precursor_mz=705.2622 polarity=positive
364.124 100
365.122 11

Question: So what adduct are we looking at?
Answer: [2M+Na]+
Question: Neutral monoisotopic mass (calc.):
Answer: 341.1351
Question: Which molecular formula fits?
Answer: C16H18F3N3O2
Question: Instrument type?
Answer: Bruker timsTOF Pro 2
Question: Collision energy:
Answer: 20 eV
Question: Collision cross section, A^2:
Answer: 287.7
